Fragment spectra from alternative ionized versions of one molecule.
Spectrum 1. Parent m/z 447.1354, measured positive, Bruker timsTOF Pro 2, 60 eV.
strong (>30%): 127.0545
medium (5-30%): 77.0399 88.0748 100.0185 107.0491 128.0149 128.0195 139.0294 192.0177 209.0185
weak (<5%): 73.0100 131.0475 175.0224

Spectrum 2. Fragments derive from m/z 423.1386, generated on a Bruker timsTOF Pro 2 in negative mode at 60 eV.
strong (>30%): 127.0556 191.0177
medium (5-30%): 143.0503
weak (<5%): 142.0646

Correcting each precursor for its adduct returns 424.1462 from 447.1354 as [M+Na]+, 424.1459 from 423.1386 as [M-H]-.
1. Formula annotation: C23H24N2O4S
2. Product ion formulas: from the [M+Na]+ precursor, 175.0224 C10H7OS+; 127.0545 C10H7+; 88.0748 C4H10NO+; 77.0399 C6H5+
3. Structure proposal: O=C(C(Cc1ccccc1)NS(=O)(=O)c1ccc2ccccc2c1)N1CCOCC1
